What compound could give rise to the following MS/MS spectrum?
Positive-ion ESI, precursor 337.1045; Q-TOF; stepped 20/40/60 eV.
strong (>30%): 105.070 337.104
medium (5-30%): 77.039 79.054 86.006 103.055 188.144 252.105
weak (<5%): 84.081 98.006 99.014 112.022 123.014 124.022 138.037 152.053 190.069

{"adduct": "[M+H]+", "formula": "C16H20N2O2S2", "smiles": "c1cccc(CCS(=O)(=O)N2CCCCC2c2nccs2)c1", "name": "1-(2-phenylethanesulfonyl)-2-(1,3-thiazol-2-yl)piperidine"}
